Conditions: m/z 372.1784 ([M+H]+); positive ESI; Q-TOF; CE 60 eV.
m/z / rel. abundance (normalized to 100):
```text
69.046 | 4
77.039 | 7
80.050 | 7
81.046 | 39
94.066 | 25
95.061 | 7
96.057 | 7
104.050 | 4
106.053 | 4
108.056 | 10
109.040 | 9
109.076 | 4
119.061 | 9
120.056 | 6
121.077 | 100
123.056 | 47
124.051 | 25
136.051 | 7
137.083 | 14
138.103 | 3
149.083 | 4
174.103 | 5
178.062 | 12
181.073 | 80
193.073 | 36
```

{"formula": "C17H21N7O3", "smiles": "Cn1c(=O)c2c(ncn2CCC(=O)N2CCCC2c2ccn[nH]2)n(C)c1=O"}
